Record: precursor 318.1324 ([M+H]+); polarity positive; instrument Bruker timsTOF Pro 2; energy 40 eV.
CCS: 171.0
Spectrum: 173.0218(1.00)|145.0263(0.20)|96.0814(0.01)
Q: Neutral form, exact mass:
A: 317.1239
Q: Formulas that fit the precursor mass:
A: C10H22ClF2N5S (-0.4 ppm), C15H21F2NO2S (-3.1 ppm), C15H18F3NO3 (+3.9 ppm), C11H25Cl2N3O3 (-6.9 ppm), C10H16F5N5O (-7.5 ppm); 45 CHNOPSFCl formulas within 10 ppm
Q: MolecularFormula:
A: C15H18F3NO3
Q: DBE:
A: 6
Q: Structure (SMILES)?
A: COC1(CO)CCN(C(=O)c2cccc(C(F)(F)F)c2)CC1
Q: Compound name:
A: {4-methoxy-1-[3-(trifluoromethyl)benzoyl]piperidin-4-yl}methanol
